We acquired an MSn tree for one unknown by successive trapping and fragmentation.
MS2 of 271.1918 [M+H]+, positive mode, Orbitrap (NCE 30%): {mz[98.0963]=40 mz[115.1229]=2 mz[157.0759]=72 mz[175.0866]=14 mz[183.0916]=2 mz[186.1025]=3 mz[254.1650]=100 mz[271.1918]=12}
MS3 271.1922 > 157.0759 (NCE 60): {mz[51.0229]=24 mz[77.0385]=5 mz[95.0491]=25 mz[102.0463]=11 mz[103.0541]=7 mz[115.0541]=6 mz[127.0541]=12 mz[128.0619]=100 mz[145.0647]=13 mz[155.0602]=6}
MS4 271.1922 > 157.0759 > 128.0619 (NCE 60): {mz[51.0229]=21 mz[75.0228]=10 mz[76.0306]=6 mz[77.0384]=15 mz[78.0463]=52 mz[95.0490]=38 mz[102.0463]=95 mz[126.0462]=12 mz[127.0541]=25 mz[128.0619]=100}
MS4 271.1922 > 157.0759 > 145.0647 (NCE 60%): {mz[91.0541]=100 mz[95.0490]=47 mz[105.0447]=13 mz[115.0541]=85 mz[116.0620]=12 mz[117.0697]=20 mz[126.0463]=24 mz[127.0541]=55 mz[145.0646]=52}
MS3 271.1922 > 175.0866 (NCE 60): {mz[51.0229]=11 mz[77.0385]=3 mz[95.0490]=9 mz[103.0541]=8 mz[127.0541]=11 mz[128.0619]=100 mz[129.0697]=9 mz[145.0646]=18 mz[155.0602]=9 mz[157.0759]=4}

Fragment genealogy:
C16H23N4+ -(C6H14N2)-> C10H9N2+ -(HN2)-> C10H8+
Predicted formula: C16H22N4
Elucidated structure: C(c1cc(-c2ccccc2)n[nH]1)N1CCC(N)CC1C
